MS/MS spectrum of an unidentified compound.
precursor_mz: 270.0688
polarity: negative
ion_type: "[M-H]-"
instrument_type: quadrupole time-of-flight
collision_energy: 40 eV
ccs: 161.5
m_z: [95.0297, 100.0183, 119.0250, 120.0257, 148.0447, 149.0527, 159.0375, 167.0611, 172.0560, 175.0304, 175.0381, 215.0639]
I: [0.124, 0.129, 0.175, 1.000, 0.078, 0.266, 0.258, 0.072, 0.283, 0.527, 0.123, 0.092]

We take [M-H]-, so the intact neutral weighs 270.0688 + 1.0073 = 271.0761 Da.
Of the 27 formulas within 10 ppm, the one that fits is C14H10FN3O2 (+1.4 ppm, RDBE 11).
Proposed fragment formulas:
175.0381 C8H5N3O2-, loss of C6H4F
159.0375 C9H4FN2-, loss of C5H5NO2
95.0297 C6H4F-, loss of C8H5N3O2
The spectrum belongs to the C14H10FN3O2 compound O=C(Nc1cnn(-c2ccccc2F)c1)c1ccoc1.
